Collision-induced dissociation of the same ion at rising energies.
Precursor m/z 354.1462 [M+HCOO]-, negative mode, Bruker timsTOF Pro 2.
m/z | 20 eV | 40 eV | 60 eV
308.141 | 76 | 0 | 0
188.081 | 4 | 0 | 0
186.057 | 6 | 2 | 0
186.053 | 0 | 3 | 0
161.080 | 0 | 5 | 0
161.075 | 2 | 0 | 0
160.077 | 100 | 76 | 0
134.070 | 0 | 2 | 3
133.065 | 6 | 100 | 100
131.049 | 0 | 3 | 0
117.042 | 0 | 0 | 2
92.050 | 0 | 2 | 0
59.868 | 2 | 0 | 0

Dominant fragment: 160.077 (C10H10NO-) at low energy, 133.065 (C9H9O-) at high energy.
FORMULA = C18H19N3O2
SMILES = Cc1ccc(CNC(=O)NCc2oc3ccccc3c2C)cn1
